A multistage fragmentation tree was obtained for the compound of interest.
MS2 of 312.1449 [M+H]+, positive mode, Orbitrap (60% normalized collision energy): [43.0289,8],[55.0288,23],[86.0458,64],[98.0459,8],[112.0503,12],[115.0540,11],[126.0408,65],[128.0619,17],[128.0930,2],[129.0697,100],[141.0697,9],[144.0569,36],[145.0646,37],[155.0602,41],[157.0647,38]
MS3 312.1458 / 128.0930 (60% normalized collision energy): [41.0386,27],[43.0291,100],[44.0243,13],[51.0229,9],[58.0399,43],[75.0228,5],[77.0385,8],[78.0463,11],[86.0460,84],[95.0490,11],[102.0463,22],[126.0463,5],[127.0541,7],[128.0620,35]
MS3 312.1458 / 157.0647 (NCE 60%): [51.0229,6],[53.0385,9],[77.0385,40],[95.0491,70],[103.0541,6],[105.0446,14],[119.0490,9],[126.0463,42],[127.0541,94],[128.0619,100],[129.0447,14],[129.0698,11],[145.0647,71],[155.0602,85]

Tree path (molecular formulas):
C16H18N5O2+, minus C12H8O2 gives C4H10N5+
C16H18N5O2+, minus C5H9N5O gives C11H9O+
Q: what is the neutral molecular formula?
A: C16H17N5O2
Q: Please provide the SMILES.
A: CCCn1nnc(NC(=O)COc2ccc3ccccc3c2)n1
